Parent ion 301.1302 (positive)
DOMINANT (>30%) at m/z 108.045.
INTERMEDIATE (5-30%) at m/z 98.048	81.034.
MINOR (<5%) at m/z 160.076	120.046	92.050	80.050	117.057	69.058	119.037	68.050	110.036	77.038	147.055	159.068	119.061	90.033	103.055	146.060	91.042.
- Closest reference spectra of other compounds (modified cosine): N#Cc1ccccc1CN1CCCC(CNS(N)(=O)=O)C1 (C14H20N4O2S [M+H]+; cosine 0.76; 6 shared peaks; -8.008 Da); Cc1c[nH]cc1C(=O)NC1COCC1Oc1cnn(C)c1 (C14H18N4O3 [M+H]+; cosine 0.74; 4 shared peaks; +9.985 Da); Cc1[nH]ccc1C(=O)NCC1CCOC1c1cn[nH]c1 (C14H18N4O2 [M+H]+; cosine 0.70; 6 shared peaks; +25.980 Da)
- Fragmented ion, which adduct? [M+H]+
- Uncharged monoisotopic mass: 300.1222
- Candidate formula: C15H16N4O3
- Diagnostic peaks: 77.038 = phenyl
- Structure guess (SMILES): c1cc(OCc2nnc(C)o2)ccc1NC(=O)C(C)(C)C#N
- MS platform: Bruker timsTOF Pro 2
- CE: 60 eV
- Collision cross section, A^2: 167.5
